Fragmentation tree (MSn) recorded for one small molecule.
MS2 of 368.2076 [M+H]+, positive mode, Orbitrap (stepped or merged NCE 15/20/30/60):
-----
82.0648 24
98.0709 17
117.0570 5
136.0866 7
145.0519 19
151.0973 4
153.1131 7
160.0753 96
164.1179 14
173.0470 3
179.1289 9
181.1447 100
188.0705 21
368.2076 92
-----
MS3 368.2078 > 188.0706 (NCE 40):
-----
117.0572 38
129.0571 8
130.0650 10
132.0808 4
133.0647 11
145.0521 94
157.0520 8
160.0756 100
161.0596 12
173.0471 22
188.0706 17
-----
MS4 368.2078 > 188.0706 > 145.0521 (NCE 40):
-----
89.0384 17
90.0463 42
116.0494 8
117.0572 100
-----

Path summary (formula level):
C20H26N5O2+ -(C9H16N4)-> C11H10NO2+ -(C2H3O)-> C9H7NO+
Q: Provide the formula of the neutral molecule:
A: C20H25N5O2
Q: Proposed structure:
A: CCn1cnnc1C1CCN(C(=O)Cc2c[nH]c3ccc(OC)cc23)CC1
Q: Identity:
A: 1-[4-(4-ethyl-4H-1,2,4-triazol-3-yl)piperidin-1-yl]-2-(5-methoxy-1H-indol-3-yl)ethan-1-one
